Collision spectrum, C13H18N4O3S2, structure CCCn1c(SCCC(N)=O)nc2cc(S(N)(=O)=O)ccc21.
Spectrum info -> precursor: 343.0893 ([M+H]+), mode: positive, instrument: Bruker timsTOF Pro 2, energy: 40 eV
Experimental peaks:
LARGE [> 30 %] at m/z 191.065 [C10H11N2S+]	230.006 [C7H8N3O2S2+]	272.053 [C10H14N3O2S2+].
MEDIUM [5–30 %] at m/z 149.017	158.085 [C10H10N2+]	163.032	245.075 [C13H13N2OS+]	284.052 [C11H14N3O2S2+].
SMALL [≤ 5 %] at m/z 219.070	220.054 [C10H10N3OS+]	242.006 [C8H8N3O2S2+]	255.026 [C10H11N2O2S2+].
CCS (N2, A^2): 179.8
